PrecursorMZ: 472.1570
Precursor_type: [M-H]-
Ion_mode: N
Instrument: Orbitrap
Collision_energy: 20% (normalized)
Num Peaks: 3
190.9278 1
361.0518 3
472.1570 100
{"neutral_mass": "473.1661", "candidate_formulas": "C17H29F2N3O8S (-0.1 ppm), C15H23F4N7O6 (-0.7 ppm), C14H27ClF2N9O3P (+2.5 ppm), C28H27NO4S (-3.8 ppm), C20H29Cl2F4N3O (+4.0 ppm); 127 CHNOPSFCl formulas within 5 ppm", "formula": "C28H27NO4S", "precursor_ion": "C28H26NO4S-", "name": "raloxifene", "smiles": "O=C(c1ccc(OCCN2CCCCC2)cc1)c1c(-c2ccc(O)cc2)sc2cc(O)ccc12"}
